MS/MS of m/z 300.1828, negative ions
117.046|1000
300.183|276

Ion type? [M-H]-
Top-ranked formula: C16H23N5O
Report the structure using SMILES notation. CC(CNC(=O)c1ccc2cc[nH]c2n1)N1CCN(C)CC1
MS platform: Orbitrap ID-X, MSn scans merged into one pseudo-MS2
CE: merged NCE 20/40/45/60
